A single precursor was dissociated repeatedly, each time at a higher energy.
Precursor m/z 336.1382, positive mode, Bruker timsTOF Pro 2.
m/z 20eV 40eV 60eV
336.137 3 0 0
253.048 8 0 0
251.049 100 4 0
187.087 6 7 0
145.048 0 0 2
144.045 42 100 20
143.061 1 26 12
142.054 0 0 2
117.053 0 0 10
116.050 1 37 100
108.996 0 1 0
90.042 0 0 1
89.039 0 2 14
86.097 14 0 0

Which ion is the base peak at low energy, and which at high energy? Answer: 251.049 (C11H11N2O3S+) and 116.050 (C8H6N+), respectively.
Adduct: [M+H]+
Fragments: 251.049 C11H11N2O3S+, 144.045 C9H6NO+, 143.061 C9H7N2+, 116.050 C8H6N+, 86.097 C5H12N+
Formula: C16H21N3O3S
Smiles: O=C(NCCS(=O)(=O)NCC1CCC1)c1cccc2cc[nH]c12
Name: N-{2-[(cyclobutylmethyl)sulfamoyl]ethyl}-1H-indole-7-carboxamide
